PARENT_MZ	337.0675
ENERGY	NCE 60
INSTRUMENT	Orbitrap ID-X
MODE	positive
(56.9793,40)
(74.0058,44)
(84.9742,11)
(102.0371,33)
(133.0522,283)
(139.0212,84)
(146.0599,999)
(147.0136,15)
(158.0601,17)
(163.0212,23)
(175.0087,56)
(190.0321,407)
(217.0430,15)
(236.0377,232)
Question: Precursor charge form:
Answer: [M+H]+
Question: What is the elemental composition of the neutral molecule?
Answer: C15H16N2O3S2
Question: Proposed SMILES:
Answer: COc1ccc(-c2nc(C(=O)N3CC[S+]([O-])CC3)cs2)cc1
